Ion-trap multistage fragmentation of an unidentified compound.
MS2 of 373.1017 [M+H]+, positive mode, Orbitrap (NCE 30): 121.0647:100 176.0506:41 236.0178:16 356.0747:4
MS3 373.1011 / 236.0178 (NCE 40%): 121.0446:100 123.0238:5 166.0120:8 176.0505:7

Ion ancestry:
C19H18FN2O3S+, minus C8H11NO gives C11H7FNO2S+
1. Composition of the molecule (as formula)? C19H17FN2O3S
2. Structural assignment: COc1cccc(CNC(=O)CSc2ncc(-c3ccc(F)cc3)o2)c1
